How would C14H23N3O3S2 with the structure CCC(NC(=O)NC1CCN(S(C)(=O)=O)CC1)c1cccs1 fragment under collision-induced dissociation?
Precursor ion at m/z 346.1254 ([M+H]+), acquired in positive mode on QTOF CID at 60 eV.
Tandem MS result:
79.0542 3
81.0700 4
84.0807 15 C5H10N+
91.0543 5
97.0109 100 C5H5S+
99.0069 6
108.0119 3 C2H6NO2S+
125.0421 13 C7H9S+
